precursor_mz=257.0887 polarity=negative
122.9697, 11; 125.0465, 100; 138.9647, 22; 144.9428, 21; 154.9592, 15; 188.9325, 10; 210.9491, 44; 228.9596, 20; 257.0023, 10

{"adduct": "[M-H]-", "candidate_formulas": "C9H14N4O5 (-1.7 ppm), C10H21ClFO2P (+3.1 ppm), C15H12F2N2 (-3.4 ppm), C8H18O9 (+3.5 ppm); 11 CHNOPSFCl formulas within 5 ppm", "formula": "C9H14N4O5", "np_class": "Carbohydrates / Nucleosides", "smiles": "NC(=O)c1ncn(C2OC(CO)C(O)C2O)c1N", "name": "Acadesine", "reported_from": "Neurospora crassa", "instrument": "Orbitrap ID-X", "collision_energy": "merged NCE 15/20/60"}
